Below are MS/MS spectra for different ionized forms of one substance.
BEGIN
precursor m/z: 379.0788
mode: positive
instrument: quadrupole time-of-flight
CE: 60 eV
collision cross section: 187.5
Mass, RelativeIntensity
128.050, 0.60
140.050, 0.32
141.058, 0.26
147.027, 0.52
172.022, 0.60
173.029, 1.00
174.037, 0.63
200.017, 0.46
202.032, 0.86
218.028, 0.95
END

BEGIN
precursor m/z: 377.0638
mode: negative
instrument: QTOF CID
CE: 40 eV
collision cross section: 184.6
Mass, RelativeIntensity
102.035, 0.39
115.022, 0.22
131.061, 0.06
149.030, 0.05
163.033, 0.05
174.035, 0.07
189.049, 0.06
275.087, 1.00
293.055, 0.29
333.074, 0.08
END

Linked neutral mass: 378.0715 from 379.0788 as [M+H]+, 378.0711 from 377.0638 as [M-H]-
{"formula": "C17H18N2O4S2", "fragments": "from the [M+H]+ precursor, 218.028 C11H8NO2S+, 202.032 C11H8NOS+, 174.037 C10H8NS+, 172.022 C10H6NS+, 128.050 C9H6N+", "smiles": "O=C(O)c1csc(-c2cccc(CNC(=O)C3(O)CCSCC3)c2)n1"}
